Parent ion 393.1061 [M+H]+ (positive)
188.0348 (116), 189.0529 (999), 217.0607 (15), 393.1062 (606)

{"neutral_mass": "392.0984", "formula": "C19H15F3N2O4", "fragments": "189.0529 C9H8F3O+", "smiles": "CN1C(=O)c2ccc(C(=O)NCc3cccc(OCC(F)(F)F)c3)cc2C1=O", "instrument": "Bruker timsTOF Pro 2", "collision_energy": "20 eV", "ccs": "195.4"}
